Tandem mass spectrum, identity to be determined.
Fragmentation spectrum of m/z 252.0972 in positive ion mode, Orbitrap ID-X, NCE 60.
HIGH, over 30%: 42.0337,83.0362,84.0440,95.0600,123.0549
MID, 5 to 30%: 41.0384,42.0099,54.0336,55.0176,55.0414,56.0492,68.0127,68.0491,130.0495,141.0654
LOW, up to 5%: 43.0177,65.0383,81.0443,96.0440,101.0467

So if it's [M+H]+, the molecule itself is 252.0972 - 1.0073 = 251.0899 Da.
Mass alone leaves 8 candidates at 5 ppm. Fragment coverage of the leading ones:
C6H14ClN7O2 +0.7 ppm, 88%
C9H15F2N3OS -1.9 ppm, 97%
C11H13N3O4 -2.7 ppm, 100%
C9H15F2N3OS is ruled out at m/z 141.0654, a fragment that C11H13N3O4 explains as C6H9N2O2+.
best_formula=C11H13N3O4 ppm_error=-2.7 rdbe=7
Explaining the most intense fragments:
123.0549 C6H7N2O+, loss of C5H7NO3
95.0600 C5H7N2+, loss of C6H7NO4
84.0440 C4H6NO+, loss of C7H8N2O3
83.0362 C4H5NO+, loss of C7H9N2O3
68.0491 C4H6N+, loss of C7H8N2O4
68.0127 C3H2NO+, loss of C8H12N2O3
54.0336 C3H4N+, loss of C8H10N2O4
42.0337 C2H4N+, loss of C9H10N2O4
42.0099 C2H2O+, loss of C9H12N3O3
The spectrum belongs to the C11H13N3O4 compound Cc1cc(=O)c(COC(=O)C2CNC(=O)C2)n[nH]1.
